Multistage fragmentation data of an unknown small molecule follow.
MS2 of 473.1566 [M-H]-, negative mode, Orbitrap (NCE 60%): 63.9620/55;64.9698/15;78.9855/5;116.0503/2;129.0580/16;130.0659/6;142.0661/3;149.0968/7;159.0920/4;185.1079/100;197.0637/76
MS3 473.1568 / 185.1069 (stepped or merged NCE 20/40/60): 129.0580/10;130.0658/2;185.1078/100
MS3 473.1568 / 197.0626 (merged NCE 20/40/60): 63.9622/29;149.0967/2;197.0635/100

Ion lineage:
C24H29N2O4S2-, minus C12H16O4S2 gives C12H13N2-
C24H29N2O4S2-, minus C14H16N2O2S gives C10H13O2S-
1. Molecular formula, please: C24H30N2O4S2
2. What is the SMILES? CC(C)(C)c1ccc(S(=O)(=O)C2CS(=O)(=O)CC2NCCc2c[nH]c3ccccc23)cc1
